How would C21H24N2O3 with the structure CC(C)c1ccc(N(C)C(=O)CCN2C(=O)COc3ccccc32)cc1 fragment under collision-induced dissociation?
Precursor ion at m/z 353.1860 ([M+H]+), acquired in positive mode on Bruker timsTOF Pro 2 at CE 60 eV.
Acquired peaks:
strong (>30%): 134.061 [C8H8NO+]
medium (5-30%): 77.039 [C6H5+] 79.055 [C6H7+] 106.065 [C7H8N+] 107.050 [C7H7O+] 120.081 [C8H10N+]
weak (<5%): 91.055 [C7H7+] 108.081 [C7H10N+] 150.055 [C8H8NO2+] 162.056 [C9H8NO2+] 162.092 [C10H12NO+]
